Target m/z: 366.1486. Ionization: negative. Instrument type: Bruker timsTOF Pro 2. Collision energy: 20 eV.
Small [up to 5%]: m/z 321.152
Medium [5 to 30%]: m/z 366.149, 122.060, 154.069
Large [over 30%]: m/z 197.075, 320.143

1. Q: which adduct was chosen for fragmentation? [M+HCOO]-
2. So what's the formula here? C16H23N3O2S
3. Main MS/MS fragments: 320.143 C16H22N3O2S-; 197.075 C9H13N2OS-; 122.060 C7H8NO-
4. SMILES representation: CC(CNC(=O)NC1CC(=O)N(C2CC2)C1)Cc1cccs1
